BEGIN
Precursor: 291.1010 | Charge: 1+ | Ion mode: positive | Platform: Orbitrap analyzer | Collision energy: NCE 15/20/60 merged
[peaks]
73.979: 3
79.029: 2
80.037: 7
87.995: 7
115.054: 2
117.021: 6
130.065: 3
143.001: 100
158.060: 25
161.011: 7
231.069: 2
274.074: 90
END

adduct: [M+H]+
formula: C14H15ClN4O
smiles: Cn1ncc(Cl)c1C(=O)NC1Cc2ccccc2C1N
